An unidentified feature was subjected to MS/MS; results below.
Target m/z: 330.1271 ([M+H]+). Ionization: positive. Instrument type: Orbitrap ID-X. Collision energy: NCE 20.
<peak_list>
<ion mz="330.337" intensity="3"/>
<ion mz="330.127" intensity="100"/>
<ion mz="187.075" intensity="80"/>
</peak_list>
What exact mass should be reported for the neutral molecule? 329.1198. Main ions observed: 187.075 C12H11O2+. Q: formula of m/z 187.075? C12H11O2+. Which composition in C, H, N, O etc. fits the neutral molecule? C17H19N3O2S. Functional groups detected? amide, benzene ring, furan. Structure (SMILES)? c1(CCC)nnc(NC(=O)c2oc3cc(C)c(C)cc3c2C)s1.
